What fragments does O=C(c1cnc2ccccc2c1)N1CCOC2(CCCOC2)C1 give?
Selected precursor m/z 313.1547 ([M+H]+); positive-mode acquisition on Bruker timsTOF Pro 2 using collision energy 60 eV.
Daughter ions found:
- Big peaks: 128.050,130.066
- Mid-size peaks: 77.039,101.039,103.055,156.045,158.061
CCS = 172.9
